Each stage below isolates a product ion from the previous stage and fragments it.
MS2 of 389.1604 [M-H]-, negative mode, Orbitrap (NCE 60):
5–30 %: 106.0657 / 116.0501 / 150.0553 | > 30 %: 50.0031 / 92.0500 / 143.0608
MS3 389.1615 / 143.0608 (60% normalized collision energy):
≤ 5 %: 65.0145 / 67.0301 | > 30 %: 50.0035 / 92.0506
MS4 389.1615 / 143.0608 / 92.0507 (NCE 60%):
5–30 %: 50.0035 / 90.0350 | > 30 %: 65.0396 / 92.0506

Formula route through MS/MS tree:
C22H21N4O3-, minus C13H14N2O3 gives C9H7N2-, minus C3HN gives C6H6N-
{"formula": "C22H22N4O3", "smiles": "O1CCN(C(=O)c2cccc(NC(=O)c3cnn(-c4ccccc4)c3)c2C)CC1"}
